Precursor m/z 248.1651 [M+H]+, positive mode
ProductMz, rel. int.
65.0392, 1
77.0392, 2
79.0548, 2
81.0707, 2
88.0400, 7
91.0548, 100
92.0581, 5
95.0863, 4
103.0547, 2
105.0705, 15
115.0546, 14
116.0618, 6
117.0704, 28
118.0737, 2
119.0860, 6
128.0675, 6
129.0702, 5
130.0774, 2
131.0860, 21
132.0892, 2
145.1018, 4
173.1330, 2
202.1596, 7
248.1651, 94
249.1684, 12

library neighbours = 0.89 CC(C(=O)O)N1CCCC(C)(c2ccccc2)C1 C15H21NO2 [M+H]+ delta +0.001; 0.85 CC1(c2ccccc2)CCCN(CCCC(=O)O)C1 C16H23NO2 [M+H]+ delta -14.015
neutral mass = 247.1572
candidate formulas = C8H21N7S (-0.4 ppm), C15H21NO2 (+2.4 ppm), C10H22ClN5 (+5.9 ppm); 5 CHNOPSFCl formulas within 10 ppm
formula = C15H21NO2
precursor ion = C15H22NO2+
diagnostic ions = 91.0548 = benzyl/tropylium; 77.0392 = phenyl
smiles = CCC(c1ccccc1)C1CCCN1CC(=O)O
instrument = Bruker timsTOF Pro 2
collision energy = 20/40/60 eV combined
ccs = 155.3
